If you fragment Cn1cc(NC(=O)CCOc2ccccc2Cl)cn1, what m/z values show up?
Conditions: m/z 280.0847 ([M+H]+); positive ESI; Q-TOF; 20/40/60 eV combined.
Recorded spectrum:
280.0854 100 C13H15ClN3O2+
98.0715 66 C4H8N3+
96.0557 63 C4H6N3+
124.0510 46 C5H6N3O+
152.0824 24 C7H10N3O+
141.0108 19 C7H6ClO+
110.9999 13 C6H4Cl+
77.0386 11 C6H5+
113.0152 9 C6H6Cl+
183.0215 8 C9H8ClO2+
81.0447 6 C4H5N2+
CCS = 165.2
